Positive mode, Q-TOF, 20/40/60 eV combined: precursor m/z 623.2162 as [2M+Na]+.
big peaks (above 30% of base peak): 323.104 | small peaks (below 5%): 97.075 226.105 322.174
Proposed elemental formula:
C13H20N2O4S
What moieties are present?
amide, sulfonamide, pyrrolidine, furan
Please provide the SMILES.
Cc1coc(C)c1C(=O)NCC1CCN(S(C)(=O)=O)C1
Annotated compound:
N-[(1-methanesulfonylpyrrolidin-3-yl)methyl]-2,4-dimethylfuran-3-carboxamide
